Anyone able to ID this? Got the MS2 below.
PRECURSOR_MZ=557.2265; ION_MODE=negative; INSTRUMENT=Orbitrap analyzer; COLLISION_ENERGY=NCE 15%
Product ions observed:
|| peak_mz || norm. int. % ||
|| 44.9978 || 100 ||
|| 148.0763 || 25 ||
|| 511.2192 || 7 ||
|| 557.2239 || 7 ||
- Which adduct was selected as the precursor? [M+HCOO]-
- What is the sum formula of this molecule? C29H31F3N2O3
- Which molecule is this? Almorexant
- Report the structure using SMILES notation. CNC(=O)C(c1ccccc1)N1CCc2cc(OC)c(OC)cc2C1CCc1ccc(C(F)(F)F)cc1
